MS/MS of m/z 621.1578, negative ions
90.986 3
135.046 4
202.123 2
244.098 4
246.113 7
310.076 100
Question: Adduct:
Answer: [2M-H]-
Question: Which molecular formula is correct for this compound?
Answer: C14H17NO5S
Question: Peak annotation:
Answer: 310.076 C14H16NO5S-, 246.113 C14H16NO3-, 244.098 C14H14NO3-, 135.046 C8H7O2-, 90.986 C2H3O2S-
Question: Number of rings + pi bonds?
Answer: 7
Question: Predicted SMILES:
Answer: O=C(O)c1ccc(CCNC(=O)C2CCS(=O)(=O)C2)cc1
Question: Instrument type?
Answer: Bruker timsTOF Pro 2
Question: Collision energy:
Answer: 40 eV
Question: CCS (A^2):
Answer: 239.3
